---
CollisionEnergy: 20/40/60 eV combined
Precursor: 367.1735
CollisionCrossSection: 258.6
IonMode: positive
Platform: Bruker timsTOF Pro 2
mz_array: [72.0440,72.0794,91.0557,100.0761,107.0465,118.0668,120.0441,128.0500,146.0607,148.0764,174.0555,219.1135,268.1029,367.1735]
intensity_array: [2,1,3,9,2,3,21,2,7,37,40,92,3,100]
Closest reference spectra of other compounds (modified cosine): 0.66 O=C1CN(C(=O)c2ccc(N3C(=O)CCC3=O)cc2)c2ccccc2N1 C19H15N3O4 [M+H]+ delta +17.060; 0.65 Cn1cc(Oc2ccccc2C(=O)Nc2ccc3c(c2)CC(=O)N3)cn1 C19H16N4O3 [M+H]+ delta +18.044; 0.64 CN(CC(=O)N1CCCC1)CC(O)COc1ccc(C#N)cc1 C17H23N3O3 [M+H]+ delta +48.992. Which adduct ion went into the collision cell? [M+Na]+. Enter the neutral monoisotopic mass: 344.1848. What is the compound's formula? C18H24N4O3. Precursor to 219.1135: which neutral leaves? C6H9N2NaO. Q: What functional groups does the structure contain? amide, aniline nitrogen, benzene ring. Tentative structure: CN(C)C(=O)C1CN(Cc2noc(C(C)(C)C)n2)c2ccccc2O1.
